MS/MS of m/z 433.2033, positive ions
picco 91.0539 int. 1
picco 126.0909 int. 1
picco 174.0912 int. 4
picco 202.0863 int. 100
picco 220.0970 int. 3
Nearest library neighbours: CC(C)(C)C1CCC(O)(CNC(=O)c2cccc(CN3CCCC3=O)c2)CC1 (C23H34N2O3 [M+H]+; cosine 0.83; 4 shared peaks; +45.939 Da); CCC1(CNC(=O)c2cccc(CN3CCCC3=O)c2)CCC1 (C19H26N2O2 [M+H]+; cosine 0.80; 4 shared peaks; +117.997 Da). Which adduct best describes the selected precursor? [M+H]+. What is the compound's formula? C25H25FN4O2. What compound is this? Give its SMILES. Cc1ccc(C(=O)N2CCCn3nc(-c4ccc(F)cc4)cc3C2)cc1N1CCCC1=O. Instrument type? Orbitrap ID-X. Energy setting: 45% (normalized).
